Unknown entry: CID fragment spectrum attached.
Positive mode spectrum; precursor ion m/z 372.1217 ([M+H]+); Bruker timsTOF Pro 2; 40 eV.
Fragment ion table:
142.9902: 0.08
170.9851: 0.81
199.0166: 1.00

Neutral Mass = 371.1136
Precursor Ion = C17H23ClNO6+
Fragments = 199.0166 C9H8ClO3+
Formula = C17H22ClNO6
Smiles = O(CCC)c1c(Cl)cc(C(=O)N2CCOCC2C(=O)O)cc1OCC
